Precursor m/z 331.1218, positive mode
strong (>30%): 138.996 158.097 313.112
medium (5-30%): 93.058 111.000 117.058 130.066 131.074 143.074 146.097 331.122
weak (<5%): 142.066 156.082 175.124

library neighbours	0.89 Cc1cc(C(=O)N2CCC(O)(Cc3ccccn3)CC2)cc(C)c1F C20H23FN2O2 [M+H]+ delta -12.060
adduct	[M+H]+
candidate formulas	C15H20ClFN2O3 (-0.4 ppm), C18H19ClN2O2 (+3.1 ppm), C16H15FN4O3 (+5.2 ppm), C12H20F2O8 (+5.8 ppm); 65 CHNOPSFCl formulas within 10 ppm
formula	C18H19ClN2O2
smiles	O=C(c1cccc(Cl)c1)N1CCC(O)(Cc2ccccn2)CC1
instrument	Bruker timsTOF Pro 2
collision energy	20/40/60 eV combined
ccs	176.2
